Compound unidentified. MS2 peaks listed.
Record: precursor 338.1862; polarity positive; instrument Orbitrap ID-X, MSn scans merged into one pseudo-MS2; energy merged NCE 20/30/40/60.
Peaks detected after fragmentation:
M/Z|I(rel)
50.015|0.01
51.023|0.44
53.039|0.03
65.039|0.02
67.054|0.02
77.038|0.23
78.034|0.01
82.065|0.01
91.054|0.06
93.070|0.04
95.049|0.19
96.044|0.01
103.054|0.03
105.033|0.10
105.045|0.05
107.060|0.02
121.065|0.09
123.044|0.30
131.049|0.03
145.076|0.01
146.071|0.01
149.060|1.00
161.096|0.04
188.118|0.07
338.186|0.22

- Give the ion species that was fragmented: [M+H]+
- Label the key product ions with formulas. 149.060 C9H9O2+; 123.044 C7H7O2+; 95.049 C6H7O+; 77.038 C6H5+; 51.023 C4H3+
- The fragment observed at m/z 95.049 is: C6H7O+
- Diagnostic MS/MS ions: 91.054 = benzyl/tropylium; 77.038 = phenyl
- State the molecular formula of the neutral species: C20H23N3O2
- Ring/double-bond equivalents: 11
- Elucidated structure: c1ccc(N2CC3CCN(Cc4ccc5c(c4)OCCO5)C3C2)nc1
- What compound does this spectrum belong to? 2-{1-[(2,3-dihydro-1,4-benzodioxin-6-yl)methyl]-octahydropyrrolo[2,3-c]pyrrol-5-yl}pyridine
